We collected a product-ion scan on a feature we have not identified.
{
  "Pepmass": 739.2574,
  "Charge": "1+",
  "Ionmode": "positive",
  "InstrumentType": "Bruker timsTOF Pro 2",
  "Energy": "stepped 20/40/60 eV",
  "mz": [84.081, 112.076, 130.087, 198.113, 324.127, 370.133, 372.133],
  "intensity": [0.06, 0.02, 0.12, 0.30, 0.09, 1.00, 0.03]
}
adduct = [2M+H]+
formula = C17H23NO6S
smiles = c1cc(OCCCC(=O)N2CCC(C)(C(=O)O)C2)ccc1S(C)(=O)=O
